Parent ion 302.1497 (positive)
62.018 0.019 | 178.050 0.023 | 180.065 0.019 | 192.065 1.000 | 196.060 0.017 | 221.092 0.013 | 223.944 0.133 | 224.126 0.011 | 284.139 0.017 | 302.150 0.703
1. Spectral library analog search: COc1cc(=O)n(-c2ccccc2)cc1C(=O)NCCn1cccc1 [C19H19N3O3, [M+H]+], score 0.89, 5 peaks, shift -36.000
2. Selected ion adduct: [M+H]+
3. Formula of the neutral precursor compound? C16H19N3O3
4. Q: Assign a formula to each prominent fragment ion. 192.065 C10H10NO3+
5. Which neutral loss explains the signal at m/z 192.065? C6H10N2
6. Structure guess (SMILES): COc1cc(=O)n2c(c1C(=O)NCCn1cccc1)CCC2
7. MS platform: Orbitrap ID-X
8. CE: NCE 15%
